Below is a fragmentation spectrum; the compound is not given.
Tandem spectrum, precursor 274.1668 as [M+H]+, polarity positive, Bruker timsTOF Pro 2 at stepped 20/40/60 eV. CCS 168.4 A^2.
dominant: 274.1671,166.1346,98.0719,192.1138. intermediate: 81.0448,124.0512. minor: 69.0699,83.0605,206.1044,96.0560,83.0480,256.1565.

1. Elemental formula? C14H19N5O
2. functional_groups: amide; pyrazole
3. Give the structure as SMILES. Cn1nc(C2CCCC2)cc1NC(=O)Cc1ccn[nH]1
4. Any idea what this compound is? N-(3-cyclopentyl-1-methyl-1H-pyrazol-5-yl)-2-(1H-pyrazol-5-yl)acetamide
